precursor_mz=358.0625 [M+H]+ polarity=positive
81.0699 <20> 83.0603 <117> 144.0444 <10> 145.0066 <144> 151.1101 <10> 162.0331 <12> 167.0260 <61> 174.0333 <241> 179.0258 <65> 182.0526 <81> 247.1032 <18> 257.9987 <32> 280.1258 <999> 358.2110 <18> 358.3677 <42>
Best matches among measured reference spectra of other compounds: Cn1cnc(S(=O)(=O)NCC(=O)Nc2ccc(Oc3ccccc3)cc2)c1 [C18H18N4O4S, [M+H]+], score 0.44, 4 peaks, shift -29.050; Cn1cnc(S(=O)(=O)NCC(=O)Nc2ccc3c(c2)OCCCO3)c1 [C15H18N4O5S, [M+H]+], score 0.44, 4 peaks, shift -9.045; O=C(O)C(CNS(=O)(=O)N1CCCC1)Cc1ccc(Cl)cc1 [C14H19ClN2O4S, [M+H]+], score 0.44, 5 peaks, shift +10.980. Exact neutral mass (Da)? 357.0550. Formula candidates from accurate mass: C14H16ClN3O4S (+0.6 ppm), C10H14F2N3O7P (+4.1 ppm), C10H9F2N9O2S (-4.4 ppm); 67 CHNOPSFCl formulas within 5 ppm. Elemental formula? C14H16ClN3O4S. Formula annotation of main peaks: 257.9987 C10H9ClNO3S+; 179.0258 C10H8ClO+; 174.0333 C5H8N3O2S+; 167.0260 C9H8ClO+; 145.0066 C4H5N2O2S+; 83.0603 C4H7N2+. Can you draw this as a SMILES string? Cn1cc(S(=O)(=O)NCC(Cc2cccc(Cl)c2)C(=O)O)cn1. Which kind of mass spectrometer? Orbitrap ID-X. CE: NCE 20%.
